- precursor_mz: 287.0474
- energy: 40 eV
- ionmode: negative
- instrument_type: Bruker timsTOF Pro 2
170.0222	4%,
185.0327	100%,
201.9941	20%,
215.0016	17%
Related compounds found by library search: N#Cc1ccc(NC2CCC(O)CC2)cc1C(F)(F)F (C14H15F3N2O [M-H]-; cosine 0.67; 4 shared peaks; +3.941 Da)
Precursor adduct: [M-H]-
Proposed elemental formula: C12H11F3N2OS
In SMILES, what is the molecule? CCC(Sc1ccc(C#N)c(C(F)(F)F)c1)C(N)=O
